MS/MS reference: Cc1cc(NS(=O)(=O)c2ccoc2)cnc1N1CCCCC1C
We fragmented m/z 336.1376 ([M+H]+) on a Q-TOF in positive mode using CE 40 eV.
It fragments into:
**Large, above 30% of base peak** 122.0723 135.0811 205.1582 266.0603
**Medium, 5-30%** 123.0797 136.0890 148.0875 163.1125 178.1471 204.1500 254.0597 336.1390
